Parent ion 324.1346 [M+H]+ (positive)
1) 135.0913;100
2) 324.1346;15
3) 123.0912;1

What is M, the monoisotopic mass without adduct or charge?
323.1270
Elemental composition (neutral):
C18H17N3O3
Which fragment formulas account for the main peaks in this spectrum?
135.0913 C8H11N2+
Sum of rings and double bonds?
12
Any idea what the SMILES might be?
Cn1nc(CNC(=O)c2cc(=O)c3ccccc3o2)cc1C1CC1
Instrument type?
Orbitrap ID-X
Energy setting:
20% (normalized)
